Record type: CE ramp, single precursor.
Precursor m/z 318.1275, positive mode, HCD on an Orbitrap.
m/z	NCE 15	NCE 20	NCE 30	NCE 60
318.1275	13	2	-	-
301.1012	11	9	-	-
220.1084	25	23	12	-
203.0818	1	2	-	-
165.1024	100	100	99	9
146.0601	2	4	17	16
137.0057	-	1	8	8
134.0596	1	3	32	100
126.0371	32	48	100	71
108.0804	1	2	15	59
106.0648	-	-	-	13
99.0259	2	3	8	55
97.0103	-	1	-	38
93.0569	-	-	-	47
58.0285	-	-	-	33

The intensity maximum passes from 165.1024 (C9H13N2O+) at low energy to 134.0596 (C8H8NO+) at high energy.
How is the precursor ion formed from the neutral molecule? [M+H]+. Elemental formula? C16H19N3O2S. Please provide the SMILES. CNC(=O)c1ccc(NC(=O)C(N)Cc2cccs2)c(C)c1.
